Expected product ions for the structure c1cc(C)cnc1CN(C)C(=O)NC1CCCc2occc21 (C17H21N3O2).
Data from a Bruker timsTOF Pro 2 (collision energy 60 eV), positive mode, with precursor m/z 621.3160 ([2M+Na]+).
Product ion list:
Mz: 159.0904, height: 100; Mz: 322.1534, height: 33; Mz: 189.0675, height: 14; Mz: 147.0199, height: 8
